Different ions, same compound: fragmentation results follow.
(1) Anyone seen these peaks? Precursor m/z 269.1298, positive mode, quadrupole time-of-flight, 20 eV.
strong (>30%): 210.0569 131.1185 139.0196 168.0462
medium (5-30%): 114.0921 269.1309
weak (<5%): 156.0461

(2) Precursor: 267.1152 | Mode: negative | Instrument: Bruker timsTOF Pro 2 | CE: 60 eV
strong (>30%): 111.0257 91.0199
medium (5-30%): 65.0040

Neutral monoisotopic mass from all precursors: 268.1225 from 269.1298 as [M+H]+; 268.1225 from 267.1152 as [M-H]-.
What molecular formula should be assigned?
C13H17FN2O3
Which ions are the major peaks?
from the [M+H]+ precursor, 210.0569 C10H9FNO3+; 168.0462 C8H7FNO2+; 139.0196 C7H4FO2+; 131.1185 C6H15N2O+; 114.0921 C6H12NO+
Chemical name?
3-[(2-fluoro-6-hydroxyphenyl)formamido]-N-propylpropanamide
Structure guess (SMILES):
CCCNC(=O)CCNC(=O)c1c(O)cccc1F
